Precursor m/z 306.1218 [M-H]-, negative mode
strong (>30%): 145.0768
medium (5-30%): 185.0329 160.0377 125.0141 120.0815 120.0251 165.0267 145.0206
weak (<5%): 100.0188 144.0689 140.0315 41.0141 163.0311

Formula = C16H16F3N3
Groups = aniline nitrogen; guanidine; benzene ring; trifluoromethyl
Smiles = Cc1cc(C)cc(NC(N)=Nc2ccccc2C(F)(F)F)c1
Name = 1A-116
Instrument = Orbitrap ID-X
Collision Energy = NCE 60%
